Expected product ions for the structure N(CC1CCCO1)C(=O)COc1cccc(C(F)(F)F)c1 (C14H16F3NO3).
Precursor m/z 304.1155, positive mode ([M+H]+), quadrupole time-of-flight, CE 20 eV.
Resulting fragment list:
85.066;0.31 (C5H9O+)
175.037;0.10 (C8H6F3O+)
204.064;0.05 (C9H9F3NO+)
220.059;0.34 (C9H9F3NO2+)
232.059;0.13 (C10H9F3NO2+)
274.106;0.05 (C13H15F3NO2+)
286.106;0.19 (C14H15F3NO2+)
304.116;1.00 (C14H17F3NO3+)
